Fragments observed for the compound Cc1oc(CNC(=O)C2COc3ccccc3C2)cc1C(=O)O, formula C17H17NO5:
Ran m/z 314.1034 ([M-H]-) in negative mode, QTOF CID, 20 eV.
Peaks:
314.103   53,
270.113   12,
164.070   8,
159.046   5,
147.045   4,
110.060   100,
93.034   2,
81.020   3
